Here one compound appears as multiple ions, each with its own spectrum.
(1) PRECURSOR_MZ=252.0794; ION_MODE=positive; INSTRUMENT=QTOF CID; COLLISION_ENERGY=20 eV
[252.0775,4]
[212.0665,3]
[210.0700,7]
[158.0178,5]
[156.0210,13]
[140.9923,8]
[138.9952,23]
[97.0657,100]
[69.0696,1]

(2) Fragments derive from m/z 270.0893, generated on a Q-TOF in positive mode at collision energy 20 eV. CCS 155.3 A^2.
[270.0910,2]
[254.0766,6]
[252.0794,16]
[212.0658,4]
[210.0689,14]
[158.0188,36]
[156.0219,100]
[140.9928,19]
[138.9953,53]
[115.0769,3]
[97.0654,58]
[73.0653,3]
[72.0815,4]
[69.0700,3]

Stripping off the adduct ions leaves 269.0827 from 252.0794 as [M+H-H2O]+; 269.0820 from 270.0893 as [M+H]+.
{"formula": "C13H16ClNO3", "fragments": "from the [M+H-H2O]+ precursor, 210.0700 C11H13ClNO+, 156.0210 C7H7ClNO+, 138.9952 C7H4ClO+, 97.0657 C6H9O+", "smiles": "c1cccc(C(=O)NC(C)(CC)CC(=O)O)c1Cl"}
